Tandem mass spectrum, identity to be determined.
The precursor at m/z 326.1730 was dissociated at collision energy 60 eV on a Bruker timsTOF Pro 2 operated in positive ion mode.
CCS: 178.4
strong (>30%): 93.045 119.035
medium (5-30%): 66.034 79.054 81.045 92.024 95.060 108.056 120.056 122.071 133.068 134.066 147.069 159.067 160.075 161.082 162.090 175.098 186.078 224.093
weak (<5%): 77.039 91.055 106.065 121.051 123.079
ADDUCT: [M+H]+
FORMULA: C16H19N7O
SMILES: CN(Cc1cnccn1)C(=O)c1cc(C(C)(C)C)n2ncnc2n1
NAME: 7-tert-butyl-N-methyl-N-[(pyrazin-2-yl)methyl]-[1,2,4]triazolo[1,5-a]pyrimidine-5-carboxamide
